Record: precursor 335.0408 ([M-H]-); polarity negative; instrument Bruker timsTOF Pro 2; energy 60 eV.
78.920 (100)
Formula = C15H17BrN2O2
Smiles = O=C(CNC(=O)CC1C=CCC1)Nc1ccccc1Br
